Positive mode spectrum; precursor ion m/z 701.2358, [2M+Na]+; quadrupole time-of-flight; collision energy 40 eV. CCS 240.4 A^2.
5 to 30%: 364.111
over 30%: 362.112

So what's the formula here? C13H20F3N3O2S
